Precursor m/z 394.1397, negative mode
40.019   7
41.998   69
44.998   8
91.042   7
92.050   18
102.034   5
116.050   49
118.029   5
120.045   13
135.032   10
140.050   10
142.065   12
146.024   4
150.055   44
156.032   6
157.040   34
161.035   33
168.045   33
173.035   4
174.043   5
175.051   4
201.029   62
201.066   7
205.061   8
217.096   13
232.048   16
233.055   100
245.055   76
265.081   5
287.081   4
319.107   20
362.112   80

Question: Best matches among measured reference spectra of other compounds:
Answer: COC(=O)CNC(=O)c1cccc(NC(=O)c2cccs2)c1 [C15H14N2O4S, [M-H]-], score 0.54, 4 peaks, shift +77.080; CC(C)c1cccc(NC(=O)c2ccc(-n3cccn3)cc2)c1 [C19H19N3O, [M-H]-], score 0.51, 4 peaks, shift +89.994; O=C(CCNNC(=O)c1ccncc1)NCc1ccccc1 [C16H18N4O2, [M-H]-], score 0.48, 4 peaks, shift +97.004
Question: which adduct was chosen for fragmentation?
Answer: [M-H]-
Question: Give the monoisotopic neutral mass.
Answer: 395.1481
Question: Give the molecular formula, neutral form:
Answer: C21H21N3O5
Question: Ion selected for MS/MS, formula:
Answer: C21H20N3O5-
Question: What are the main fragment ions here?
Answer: 362.112 C20H16N3O4-; 245.055 C12H9N2O4-; 233.055 C11H9N2O4-
Question: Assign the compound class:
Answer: Organic acids and derivatives > Carboxylic acids and derivatives
Question: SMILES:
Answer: COC(=O)c1ccccc1NC(=O)NC(Cc1c[nH]c2ccccc12)C(=O)OC
Question: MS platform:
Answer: Orbitrap ID-X, MSn scans merged into one pseudo-MS2
Question: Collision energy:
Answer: stepped or merged NCE 15/20/40/60
